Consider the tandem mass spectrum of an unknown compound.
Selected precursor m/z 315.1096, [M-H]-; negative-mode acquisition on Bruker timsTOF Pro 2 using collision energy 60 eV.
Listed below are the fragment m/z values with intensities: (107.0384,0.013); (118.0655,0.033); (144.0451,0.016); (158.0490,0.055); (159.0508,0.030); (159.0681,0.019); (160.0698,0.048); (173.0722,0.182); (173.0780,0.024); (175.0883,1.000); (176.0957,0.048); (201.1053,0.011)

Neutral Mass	316.1172
Precursor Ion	C15H15N4O4-
Fragments	176.0957 C10H12N2O-; 175.0883 C10H11N2O-; 173.0722 C10H9N2O-; 158.0490 C9H6N2O-; 118.0655 C8H8N-
Formula	C15H16N4O4
Rdbe	10
Groups	amide, lactam, imide, urea, benzene ring
Smiles	CN1CCc2ccc(NC(=O)CN3CC(=O)NC3=O)cc2C1=O
